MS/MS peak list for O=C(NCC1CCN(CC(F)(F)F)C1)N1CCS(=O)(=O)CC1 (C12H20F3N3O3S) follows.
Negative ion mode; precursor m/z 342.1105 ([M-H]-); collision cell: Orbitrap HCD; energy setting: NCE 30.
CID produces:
[41.0143, 0.04] [41.9984, 0.03] [63.9623, 0.34] [64.9702, 0.07] [70.0662, 0.05] [79.9575, 0.02] [134.0284, 1.00] [204.0960, 0.05] [230.1118, 0.02] [250.1181, 0.08]
